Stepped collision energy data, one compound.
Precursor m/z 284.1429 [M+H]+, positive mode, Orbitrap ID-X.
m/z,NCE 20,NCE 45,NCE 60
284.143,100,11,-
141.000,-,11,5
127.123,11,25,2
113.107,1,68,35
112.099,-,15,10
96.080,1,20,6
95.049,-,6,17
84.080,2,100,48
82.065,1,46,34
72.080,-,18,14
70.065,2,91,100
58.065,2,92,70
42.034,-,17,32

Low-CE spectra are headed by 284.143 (C13H22N3O2S+); high-CE spectra are headed by 70.065 (C4H8N+).
- Top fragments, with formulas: 141.000 C6H5O2S+; 127.123 C7H15N2+; 113.107 C6H13N2+; 112.099 C6H12N2+; 96.080 C6H10N+; 84.080 C5H10N+; 82.065 C5H8N+; 72.080 C4H10N+
- Determine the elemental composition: C13H21N3O2S
- Compound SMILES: CN1CCN(C)C(CNS(=O)(=O)c2ccccc2)C1
